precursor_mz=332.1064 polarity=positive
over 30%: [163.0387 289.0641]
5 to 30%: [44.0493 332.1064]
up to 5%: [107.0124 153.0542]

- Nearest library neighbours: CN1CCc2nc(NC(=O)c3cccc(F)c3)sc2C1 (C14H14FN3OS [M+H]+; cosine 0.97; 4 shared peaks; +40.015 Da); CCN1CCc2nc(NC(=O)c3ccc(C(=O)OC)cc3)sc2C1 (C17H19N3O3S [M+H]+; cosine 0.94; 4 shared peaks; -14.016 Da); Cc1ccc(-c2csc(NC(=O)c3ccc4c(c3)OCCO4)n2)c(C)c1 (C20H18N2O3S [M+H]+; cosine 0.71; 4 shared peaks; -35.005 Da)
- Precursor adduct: [M+H]+
- So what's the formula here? C16H17N3O3S
- Determine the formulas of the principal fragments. 289.0641 C14H13N2O3S+; 163.0387 C9H7O3+; 44.0493 C2H6N+
- Canonical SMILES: c1cc(C(=O)Nc2nc3c(s2)CN(C)CC3)cc2c1OCCO2
- MS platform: Orbitrap ID-X
- CE: merged NCE 15/20/60
